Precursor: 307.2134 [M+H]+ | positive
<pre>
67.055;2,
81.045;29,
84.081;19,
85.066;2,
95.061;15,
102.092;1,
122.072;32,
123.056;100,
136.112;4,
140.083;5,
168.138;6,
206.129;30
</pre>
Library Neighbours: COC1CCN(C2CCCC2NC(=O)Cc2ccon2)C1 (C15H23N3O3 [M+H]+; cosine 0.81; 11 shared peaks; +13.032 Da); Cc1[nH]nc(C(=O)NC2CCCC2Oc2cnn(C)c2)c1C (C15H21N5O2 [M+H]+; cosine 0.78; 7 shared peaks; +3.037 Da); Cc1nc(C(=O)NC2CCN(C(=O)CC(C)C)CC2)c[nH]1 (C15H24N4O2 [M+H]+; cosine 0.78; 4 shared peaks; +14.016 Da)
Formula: C16H26N4O2
Smiles: COC1CCN(C2CCCC2NC(=O)CCc2c[nH]cn2)C1
Instrument: Bruker timsTOF Pro 2
Collision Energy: 40 eV
Ccs: 173.3
